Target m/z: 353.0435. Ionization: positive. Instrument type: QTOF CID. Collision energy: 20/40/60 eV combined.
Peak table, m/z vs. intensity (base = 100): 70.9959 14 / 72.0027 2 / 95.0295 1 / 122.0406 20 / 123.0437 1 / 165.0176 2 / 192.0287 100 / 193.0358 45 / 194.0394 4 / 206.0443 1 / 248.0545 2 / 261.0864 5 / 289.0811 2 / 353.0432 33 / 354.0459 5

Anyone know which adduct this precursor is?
[M+H]+
Assigned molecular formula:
C15H13FN2O3S2
Annotate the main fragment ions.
192.0287 C10H7FNS+
Degree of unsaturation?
10
Putative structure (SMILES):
Cc1cc(CS(=O)(=O)Cc2csc(-c3ccc(F)cc3)n2)on1
